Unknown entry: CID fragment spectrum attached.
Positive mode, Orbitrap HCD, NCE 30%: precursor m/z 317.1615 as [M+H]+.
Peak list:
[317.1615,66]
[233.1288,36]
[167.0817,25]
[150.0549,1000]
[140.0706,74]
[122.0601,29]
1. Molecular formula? C16H20N4O3
2. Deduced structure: C1(Oc2cn[nH]c2)CCCC1NC(=O)c1cncc(OC)c1C
